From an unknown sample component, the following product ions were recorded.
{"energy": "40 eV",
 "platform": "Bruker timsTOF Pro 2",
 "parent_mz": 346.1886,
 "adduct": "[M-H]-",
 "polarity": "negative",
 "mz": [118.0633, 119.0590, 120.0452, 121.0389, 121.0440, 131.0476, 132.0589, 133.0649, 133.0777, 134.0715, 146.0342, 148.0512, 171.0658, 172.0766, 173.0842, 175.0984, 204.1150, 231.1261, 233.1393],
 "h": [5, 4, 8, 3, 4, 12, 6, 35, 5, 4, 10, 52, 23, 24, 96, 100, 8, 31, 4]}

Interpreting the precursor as [M-H]- gives M = 346.1886 + 1.0073, i.e. 347.1959 Da.
Taking C17H25N5O3 from the 22 candidates at 10 ppm (+0.4 ppm error, RDBE 8).
Fragments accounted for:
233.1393 C12H17N4O-, loss of C5H7NO2
231.1261 C12H15N4O-, loss of C5H9NO2
204.1150 C11H14N3O-, loss of C6H10N2O2
175.0984 C9H11N4-, loss of C8H13NO3
173.0842 C9H9N4-, loss of C8H15NO3
171.0658 C9H7N4-, loss of C8H17NO3
148.0512 C7H6N3O-, loss of C10H18N2O2
146.0342 C7H4N3O-, loss of C10H20N2O2
133.0777 C8H9N2-, loss of C9H15N3O3
Assign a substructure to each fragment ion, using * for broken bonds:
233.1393 *N1CCc2nnc(N3CCCOCC3)cc2C1
231.1261 *N1CCc2nnc(N3CCCOCC3)cc2C1
Which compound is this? N-(but-3-en-2-yloxy)-3-(1,4-oxazepan-4-yl)-5H,6H,7H,8H-pyrido[4,3-c]pyridazine-6-carboxamide, C17H25N5O3, SMILES C=CC(C)ONC(=O)N1CCc2nnc(N3CCCOCC3)cc2C1.
